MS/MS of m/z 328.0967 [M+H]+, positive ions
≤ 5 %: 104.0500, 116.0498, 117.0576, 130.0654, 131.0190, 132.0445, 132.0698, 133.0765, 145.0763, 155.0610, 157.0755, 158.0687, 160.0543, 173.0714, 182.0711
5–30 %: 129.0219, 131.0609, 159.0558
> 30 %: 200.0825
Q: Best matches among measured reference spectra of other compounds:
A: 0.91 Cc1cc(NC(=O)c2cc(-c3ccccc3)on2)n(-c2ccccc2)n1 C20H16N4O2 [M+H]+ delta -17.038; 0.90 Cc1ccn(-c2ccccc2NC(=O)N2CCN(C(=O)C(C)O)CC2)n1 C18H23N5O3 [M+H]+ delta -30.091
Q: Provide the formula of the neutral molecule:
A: C16H14ClN5O
Q: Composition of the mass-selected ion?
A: C16H15ClN5O+
Q: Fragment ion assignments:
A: 200.0825 C11H10N3O+, 157.0755 C10H9N2+, 129.0219 C5H6ClN2+
Q: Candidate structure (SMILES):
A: Cc1cc(NC(=O)c2nc(C)ncc2Cl)n(-c2ccccc2)n1
Q: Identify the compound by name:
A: 5-chloro-2-methyl-N-(3-methyl-1-phenyl-1H-pyrazol-5-yl)pyrimidine-4-carboxamide
Q: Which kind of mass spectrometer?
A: Bruker timsTOF Pro 2
Q: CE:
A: 40 eV
Q: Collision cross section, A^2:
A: 174.4
